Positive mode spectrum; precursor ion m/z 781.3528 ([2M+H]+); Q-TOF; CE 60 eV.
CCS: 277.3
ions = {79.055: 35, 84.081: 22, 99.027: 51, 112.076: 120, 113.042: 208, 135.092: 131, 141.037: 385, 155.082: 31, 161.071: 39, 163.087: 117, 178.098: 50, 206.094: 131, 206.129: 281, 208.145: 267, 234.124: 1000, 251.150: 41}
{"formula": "C19H26N4O3S", "smiles": "CCN1C(=O)CC(C(=O)NC(CO)c2sccc2C)C1c1cnn(C)c1C"}
